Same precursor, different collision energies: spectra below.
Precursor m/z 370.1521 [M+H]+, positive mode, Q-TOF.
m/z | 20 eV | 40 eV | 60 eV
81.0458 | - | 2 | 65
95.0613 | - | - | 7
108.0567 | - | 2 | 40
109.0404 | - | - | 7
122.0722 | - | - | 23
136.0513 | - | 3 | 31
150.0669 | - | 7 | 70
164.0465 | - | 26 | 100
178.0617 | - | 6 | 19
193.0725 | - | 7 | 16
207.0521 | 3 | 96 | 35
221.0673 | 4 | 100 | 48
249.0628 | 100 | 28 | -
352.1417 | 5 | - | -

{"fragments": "249.0628 C10H9N4O4+, 221.0673 C9H9N4O3+, 207.0521 C8H7N4O3+, 193.0725 C8H9N4O2+", "formula": "C18H19N5O4", "smiles": "C(=O)(CCc1nc2c(=O)[nH]c(=O)n(C)c2nc1O)Nc1c(C)cccc1C"}
